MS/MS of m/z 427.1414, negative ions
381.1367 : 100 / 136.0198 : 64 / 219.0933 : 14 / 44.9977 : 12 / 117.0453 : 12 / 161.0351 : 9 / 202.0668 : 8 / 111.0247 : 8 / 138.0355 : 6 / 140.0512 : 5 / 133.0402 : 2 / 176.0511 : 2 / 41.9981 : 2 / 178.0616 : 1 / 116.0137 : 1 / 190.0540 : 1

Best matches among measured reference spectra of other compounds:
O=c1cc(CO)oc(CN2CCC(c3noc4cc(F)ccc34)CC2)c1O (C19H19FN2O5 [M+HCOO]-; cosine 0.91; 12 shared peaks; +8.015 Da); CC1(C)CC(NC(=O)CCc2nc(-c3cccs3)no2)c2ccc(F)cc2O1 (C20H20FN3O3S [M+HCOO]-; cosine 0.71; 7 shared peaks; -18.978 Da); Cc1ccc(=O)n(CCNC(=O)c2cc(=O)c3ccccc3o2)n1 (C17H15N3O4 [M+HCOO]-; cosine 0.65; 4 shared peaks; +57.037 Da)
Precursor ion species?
[M+HCOO]-
Anyone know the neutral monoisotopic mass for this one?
382.1441
Possible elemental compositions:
C10H25F2N4O7P (+0.8 ppm), C20H19FN4O3 (-2.4 ppm), C13H24F2N6OS2 (+2.9 ppm), C10H23ClN10O2S (+4.5 ppm); 60 CHNOPSFCl formulas within 5 ppm
Best-fit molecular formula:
C20H19FN4O3
Structure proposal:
O=C(NCC(=O)N1CCC(c2noc3cc(F)ccc23)CC1)c1cccnc1
Instrument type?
Orbitrap ID-X
Which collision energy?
stepped or merged NCE 15/20/60
